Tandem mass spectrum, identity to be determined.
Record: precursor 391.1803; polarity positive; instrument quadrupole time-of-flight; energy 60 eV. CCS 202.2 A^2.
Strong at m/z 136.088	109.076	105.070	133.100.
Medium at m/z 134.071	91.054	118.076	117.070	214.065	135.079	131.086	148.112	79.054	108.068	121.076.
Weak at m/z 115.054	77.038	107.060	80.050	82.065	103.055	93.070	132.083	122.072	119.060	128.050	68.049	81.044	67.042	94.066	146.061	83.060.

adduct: [M+H]+
formula: C19H26N4O3S
smiles: c12cnn(C)c1CCN(S(C)(=O)=O)C2C(=O)NCc1ccc(C(C)C)cc1
